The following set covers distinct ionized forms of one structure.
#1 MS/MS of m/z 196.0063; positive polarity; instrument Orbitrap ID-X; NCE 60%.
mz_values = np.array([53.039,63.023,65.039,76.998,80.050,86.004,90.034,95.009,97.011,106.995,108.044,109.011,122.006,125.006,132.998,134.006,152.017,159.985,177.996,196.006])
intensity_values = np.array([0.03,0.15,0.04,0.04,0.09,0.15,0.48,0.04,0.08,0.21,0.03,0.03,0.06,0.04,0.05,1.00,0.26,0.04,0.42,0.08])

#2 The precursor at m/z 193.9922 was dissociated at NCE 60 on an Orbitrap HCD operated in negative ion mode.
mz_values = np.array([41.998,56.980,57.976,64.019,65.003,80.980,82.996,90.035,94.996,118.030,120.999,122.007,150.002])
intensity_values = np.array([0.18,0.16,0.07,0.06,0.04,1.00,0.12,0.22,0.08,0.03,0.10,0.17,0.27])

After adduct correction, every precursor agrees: 194.9990 from 196.0063 as [M+H]+; 194.9995 from 193.9922 as [M-H]-.
Which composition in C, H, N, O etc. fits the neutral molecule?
C8H5NO3S
What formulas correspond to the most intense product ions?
from the [M+H]+ precursor, 177.996 C8H4NO2S+; 152.017 C7H6NOS+; 134.006 C7H4NS+; 132.998 C7H3NS+; 122.006 C6H4NS+
Canonical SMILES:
c1c(C(=O)O)sc2c(=O)[nH]ccc12
